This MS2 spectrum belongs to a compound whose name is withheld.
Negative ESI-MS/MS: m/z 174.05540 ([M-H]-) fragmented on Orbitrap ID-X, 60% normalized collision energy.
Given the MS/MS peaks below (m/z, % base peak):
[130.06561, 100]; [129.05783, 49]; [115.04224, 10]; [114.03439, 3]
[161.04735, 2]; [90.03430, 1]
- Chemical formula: C10H9NO2
- Candidate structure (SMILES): Cc1cccc2[nH]c(C(=O)O)cc12
